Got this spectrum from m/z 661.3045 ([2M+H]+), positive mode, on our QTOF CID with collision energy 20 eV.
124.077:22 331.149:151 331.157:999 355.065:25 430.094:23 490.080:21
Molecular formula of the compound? C17H19FN4O2
Report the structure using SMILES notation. CN1CC2C(CCCN2C(=O)NCc2ccc(C#N)c(F)c2)C1=O
